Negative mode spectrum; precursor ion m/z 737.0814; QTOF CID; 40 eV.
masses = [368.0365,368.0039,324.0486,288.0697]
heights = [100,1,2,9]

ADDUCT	[2M-H]-
NEUTRAL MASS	369.0438
FORMULA	C16H16ClNO5S
PRECURSOR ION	C32H31Cl2N2O10S2-
SMILES	COc1cc(C)c(S(=O)(=O)Nc2ccc(Cl)c(C(=O)O)c2)cc1C
